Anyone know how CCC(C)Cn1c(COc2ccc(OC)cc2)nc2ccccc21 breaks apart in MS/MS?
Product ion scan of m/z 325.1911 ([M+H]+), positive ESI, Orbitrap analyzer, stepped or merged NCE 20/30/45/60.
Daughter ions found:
131.0603=26 "C8H7N2+"
132.0681=100 "C8H8N2+"
145.0760=12 "C9H9N2+"
146.0838=34 "C9H10N2+"
187.1230=34 "C12H15N2+"
201.1386=8 "C13H17N2+"
202.1464=10 "C13H18N2+"
255.1130=6 "C15H15N2O2+"
325.1909=64 "C20H25N2O2+"
